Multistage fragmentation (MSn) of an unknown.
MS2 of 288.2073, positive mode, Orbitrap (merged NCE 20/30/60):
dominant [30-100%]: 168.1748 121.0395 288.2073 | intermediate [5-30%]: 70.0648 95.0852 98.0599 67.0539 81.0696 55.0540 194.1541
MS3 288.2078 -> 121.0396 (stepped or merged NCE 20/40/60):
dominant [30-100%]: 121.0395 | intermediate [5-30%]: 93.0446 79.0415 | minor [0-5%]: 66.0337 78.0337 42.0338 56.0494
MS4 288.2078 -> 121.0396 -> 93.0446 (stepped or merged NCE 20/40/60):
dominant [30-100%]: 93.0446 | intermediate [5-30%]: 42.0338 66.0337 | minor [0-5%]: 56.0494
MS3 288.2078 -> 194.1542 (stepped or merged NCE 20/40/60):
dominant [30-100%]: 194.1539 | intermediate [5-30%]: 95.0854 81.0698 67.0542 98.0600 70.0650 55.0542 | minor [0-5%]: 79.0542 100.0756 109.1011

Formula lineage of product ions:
C17H26N3O+ -(C11H21N)-> C6H5N2O+ -(CO)-> C5H5N2+
C17H26N3O+ -(C5H6N2)-> C12H20NO+
Selected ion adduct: [M+H]+
Which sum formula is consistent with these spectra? C17H25N3O
Candidate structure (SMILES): O=C(Nc1ccncc1)N1CCCC1CC1CCCCC1
